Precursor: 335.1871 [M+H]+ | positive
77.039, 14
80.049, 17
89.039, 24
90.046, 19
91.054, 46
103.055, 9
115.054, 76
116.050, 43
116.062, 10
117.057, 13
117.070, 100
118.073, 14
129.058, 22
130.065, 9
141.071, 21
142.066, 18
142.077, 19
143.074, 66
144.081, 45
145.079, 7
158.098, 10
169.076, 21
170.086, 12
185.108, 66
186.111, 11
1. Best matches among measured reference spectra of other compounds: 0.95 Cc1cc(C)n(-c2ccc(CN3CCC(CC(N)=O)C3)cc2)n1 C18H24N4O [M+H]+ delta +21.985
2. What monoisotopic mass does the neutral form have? 334.1794
3. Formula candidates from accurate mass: C20H22N4O (+1.4 ppm), C17H23FN4O2 (-2.0 ppm), C12H26F4N4S (-4.8 ppm); 33 CHNOPSFCl formulas within 10 ppm
4. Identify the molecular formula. C20H22N4O
5. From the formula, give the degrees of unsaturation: 12
6. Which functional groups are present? amide; aniline nitrogen; benzene ring; pyrazole
7. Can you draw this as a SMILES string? Cc1cc(C)n(-c2ccc(CNc3ccccc3C(=O)NC)cc2)n1
8. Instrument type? Bruker timsTOF Pro 2
9. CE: 60 eV
10. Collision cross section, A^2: 173.2
